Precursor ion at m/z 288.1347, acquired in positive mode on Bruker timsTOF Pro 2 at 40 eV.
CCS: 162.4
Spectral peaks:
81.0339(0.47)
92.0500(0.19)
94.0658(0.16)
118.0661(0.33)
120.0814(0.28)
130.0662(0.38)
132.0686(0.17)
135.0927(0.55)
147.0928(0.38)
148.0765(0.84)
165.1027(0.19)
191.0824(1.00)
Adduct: [M+H]+
Neutral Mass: 287.1270
Candidate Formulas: C15H17N3O3 (+1.5 ppm), C10H23F2N3S2 (-9.5 ppm), C8H22N3O6P (+9.8 ppm); 28 CHNOPSFCl formulas within 10 ppm
Formula: C15H17N3O3
Groups: urea; pyridine; furan
Smiles: O=C(NCc1ccoc1)NC1CCOC1c1cccnc1
